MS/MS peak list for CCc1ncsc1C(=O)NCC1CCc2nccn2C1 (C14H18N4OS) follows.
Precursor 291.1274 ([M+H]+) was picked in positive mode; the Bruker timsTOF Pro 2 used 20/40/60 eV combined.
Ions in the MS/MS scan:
81.045 : 0.05 <C4H5N2+>
85.011 : 0.14
112.022 : 0.08 <C5H6NS+>
119.061 : 0.04 <C7H7N2+>
120.068 : 0.04 <C7H8N2+>
121.076 : 0.10 <C7H9N2+>
135.092 : 0.15 <C8H11N2+>
140.017 : 0.52 <C6H6NOS+>
153.103 : 0.03
178.098 : 0.04 <C9H12N3O+>
291.128 : 1.00 <C14H19N4OS+>
Ion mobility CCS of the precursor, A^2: 169.7
